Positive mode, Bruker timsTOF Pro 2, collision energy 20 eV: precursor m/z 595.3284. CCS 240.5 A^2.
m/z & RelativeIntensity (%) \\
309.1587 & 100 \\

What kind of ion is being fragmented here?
[2M+Na]+
What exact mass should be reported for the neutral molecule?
286.1681
Which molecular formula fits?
C17H22N2O2
